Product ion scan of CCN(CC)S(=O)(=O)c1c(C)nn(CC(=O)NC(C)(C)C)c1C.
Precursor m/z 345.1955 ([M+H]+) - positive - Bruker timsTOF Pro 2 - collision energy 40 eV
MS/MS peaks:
(142.044, 48.9)  (155.028, 27.3) [C6H7N2OS+]  (170.039, 54.8) [C6H8N3OS+]  (171.023, 100.0)  (173.039, 57.7)  (198.034, 37.1)  (216.044, 98.4)  (244.112, 74.0) [C10H18N3O2S+].
Ion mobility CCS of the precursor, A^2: 187.9
